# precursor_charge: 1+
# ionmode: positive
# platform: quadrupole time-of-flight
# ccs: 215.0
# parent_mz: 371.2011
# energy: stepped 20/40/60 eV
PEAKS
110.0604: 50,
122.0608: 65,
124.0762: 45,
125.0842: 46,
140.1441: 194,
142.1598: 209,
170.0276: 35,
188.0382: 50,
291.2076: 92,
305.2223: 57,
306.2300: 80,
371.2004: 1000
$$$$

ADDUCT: [M+H]+
FORMULA: C18H30N2O4S
SMILES: CC(=O)N1CC2(C1)C(C(=O)N1CC(C)(C)CC(C)(C)C1)CCS2(=O)=O
